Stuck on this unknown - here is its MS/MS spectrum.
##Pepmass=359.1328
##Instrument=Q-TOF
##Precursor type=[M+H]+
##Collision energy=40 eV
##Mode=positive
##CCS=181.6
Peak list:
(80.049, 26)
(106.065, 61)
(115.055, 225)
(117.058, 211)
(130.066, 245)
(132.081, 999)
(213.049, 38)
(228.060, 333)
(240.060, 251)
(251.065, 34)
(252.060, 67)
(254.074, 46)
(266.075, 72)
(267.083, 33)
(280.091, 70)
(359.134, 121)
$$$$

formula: C21H18N4S
smiles: c1ccc(-c2csc3ncnc(N4CCCC4c4cccnc4)c23)cc1
